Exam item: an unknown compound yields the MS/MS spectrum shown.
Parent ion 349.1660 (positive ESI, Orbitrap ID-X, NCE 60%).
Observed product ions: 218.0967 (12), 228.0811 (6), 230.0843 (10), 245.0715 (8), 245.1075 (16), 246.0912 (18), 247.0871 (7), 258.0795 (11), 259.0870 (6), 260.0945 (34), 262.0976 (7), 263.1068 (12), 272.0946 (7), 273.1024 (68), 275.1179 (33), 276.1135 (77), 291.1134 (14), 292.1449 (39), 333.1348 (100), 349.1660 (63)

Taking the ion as [M+H]+, the neutral mass is 349.1660 - 1.0073 = 348.1587 Da.
My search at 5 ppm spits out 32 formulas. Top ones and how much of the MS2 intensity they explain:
C20H20N4O2 +0.3 ppm, 100%
C12H21F5N4O2 +0.7 ppm, 100%
C10H18F2N10O2 +1.4 ppm, 100%
C12H24N6O4S +2.2 ppm, 100%
Rather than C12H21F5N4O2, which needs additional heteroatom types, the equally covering C20H20N4O2 is selected (+0.3 ppm, RDBE 13).
Interpreting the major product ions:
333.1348 C19H17N4O2+, loss of CH4
292.1449 C18H18N3O+, loss of C2H3NO
276.1135 C17H14N3O+, loss of C3H7NO
275.1179 C18H15N2O+, loss of C2H6N2O
273.1024 C18H13N2O+, loss of C2H8N2O
260.0945 C17H12N2O+, loss of C3H9N2O
245.1075 C17H13N2+, loss of C3H8N2O2
Substructures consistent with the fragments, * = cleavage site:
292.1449 *c1ccc(-c2cnc(N)c(-c3ccc(O)cc3)c2CC)cn1
276.1135 *Cc1c(-c2ccc(*)nc2)cnc(N)c1-c1ccc(O)cc1
275.1179 *c1ccc(-c2cnc(*)c(-c3ccc(O)cc3)c2CC)cn1
273.1024 *c1ccc(-c2cnc(*)c(-c3ccc(O)cc3)c2CC)cn1
Assign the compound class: Organoheterocyclic compounds > Pyridines and derivatives > Bipyridines and oligopyridines
Match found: C20H20N4O2 / CCc1c(-c2ccc(C(=O)NC)nc2)cnc(N)c1-c1ccc(O)cc1
